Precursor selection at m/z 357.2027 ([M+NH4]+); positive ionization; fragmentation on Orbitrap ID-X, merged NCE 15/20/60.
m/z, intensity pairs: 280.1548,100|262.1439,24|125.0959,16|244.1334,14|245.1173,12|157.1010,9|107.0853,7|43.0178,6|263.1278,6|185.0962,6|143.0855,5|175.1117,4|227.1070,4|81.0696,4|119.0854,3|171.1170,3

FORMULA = C17H25NO6
SMILES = CC(=O)OC1(C)CC(C)C(=O)C(C(O)CC2CC(=O)NC(=O)C2)C1
NAME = Acetoxycycloheximide
REPORTED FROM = Streptomyces pulveraceus
